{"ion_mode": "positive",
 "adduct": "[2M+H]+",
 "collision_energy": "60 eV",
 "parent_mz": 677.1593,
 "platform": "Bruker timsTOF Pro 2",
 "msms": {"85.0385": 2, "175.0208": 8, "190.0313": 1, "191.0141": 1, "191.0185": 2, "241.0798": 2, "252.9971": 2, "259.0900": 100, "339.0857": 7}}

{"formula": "C15H18N2O3S2", "precursor_ion": "C30H37N4O6S4+", "smiles": "CS(=O)(=O)Cc1c(C(=O)N2CCC(N)C2)sc2ccccc12", "name": "(3R)-1-[3-(methanesulfonylmethyl)-1-benzothiophene-2-carbonyl]pyrrolidin-3-amine"}
